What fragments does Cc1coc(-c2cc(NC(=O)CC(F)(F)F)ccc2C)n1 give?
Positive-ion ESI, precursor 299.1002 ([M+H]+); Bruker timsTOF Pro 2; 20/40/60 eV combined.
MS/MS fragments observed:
[77.0394 : 0.03; 91.0547 : 0.03 [C7H7+]; 104.0506 : 0.03; 118.0625 : 0.03; 120.0813 : 0.05 [C8H10N+]; 131.0615 : 0.03; 133.0769 : 0.03; 144.0793 : 0.04 [C10H10N+]; 145.0775 : 0.03; 159.0560 : 0.04; 159.0922 : 0.04 [C10H11N2+]; 160.0763 : 0.08 [C10H10NO+]; 172.0756 : 0.08 [C11H10NO+]; 187.0873 : 0.11; 189.1028 : 0.06; 190.0905 : 0.03; 215.0822 : 0.06 [C12H11N2O2+]; 243.0748 : 0.03 [C11H10F3N2O+]; 279.0945 : 0.03 [C14H13F2N2O2+]; 299.1011 : 1.00 [C14H14F3N2O2+]]
